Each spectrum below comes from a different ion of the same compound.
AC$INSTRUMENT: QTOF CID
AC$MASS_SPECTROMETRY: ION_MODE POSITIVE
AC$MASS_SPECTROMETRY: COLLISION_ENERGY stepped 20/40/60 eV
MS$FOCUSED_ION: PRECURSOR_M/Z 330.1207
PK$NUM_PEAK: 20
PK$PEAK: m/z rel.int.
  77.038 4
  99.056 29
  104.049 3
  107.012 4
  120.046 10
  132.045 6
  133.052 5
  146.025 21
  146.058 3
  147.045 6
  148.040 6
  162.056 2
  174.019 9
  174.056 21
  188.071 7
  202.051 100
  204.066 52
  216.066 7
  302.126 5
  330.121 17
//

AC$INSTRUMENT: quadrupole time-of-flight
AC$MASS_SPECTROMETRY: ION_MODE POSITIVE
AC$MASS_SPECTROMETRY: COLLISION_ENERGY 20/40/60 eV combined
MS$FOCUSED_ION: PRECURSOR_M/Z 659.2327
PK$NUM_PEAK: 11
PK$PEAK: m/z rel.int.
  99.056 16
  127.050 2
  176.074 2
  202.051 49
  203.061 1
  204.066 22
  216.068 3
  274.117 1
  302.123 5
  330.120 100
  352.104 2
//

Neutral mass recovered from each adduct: 329.1134 from 330.1207 as [M+H]+; 329.1127 from 659.2327 as [2M+H]+.
1. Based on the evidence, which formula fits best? C15H15N5O4
2. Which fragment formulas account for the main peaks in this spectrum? from the [2M+H]+ precursor, 330.120 C15H16N5O4+, 99.056 C4H7N2O+
3. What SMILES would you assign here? O=C1CN(C(=O)c2cn(-c3ccc4c(c3)OCCO4)nn2)CCN1
4. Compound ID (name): 4-[1-(2,3-dihydro-1,4-benzodioxin-6-yl)-1H-1,2,3-triazole-4-carbonyl]piperazin-2-one
